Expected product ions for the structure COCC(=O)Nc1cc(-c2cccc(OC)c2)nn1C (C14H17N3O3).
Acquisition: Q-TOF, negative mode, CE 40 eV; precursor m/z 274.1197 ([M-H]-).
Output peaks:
dominant (over 30%): 214.062. intermediate (5 to 30%): 187.075; 199.039. minor (up to 5%): 118.029; 156.032; 171.044; 186.067.
CCS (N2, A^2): 172.2
